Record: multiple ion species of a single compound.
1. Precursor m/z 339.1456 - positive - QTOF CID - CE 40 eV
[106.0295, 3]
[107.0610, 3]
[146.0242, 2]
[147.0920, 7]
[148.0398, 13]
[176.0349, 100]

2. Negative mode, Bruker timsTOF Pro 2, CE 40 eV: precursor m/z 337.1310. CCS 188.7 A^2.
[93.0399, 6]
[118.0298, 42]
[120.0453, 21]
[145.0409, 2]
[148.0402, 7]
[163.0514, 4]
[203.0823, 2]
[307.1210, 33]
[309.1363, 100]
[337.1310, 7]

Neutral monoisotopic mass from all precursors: 338.1383 from 339.1456 as [M+H]+; 338.1383 from 337.1310 as [M-H]-.
What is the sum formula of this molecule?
C18H18N4O3
Fragment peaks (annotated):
from the [M+H]+ precursor, 176.0349 C9H6NO3+; 148.0398 C8H6NO2+; 147.0920 C9H11N2+
Any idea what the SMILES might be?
c1ccc(N2CCC(NC(=O)c3cccc4c3OCC(=O)N4)C2)nc1
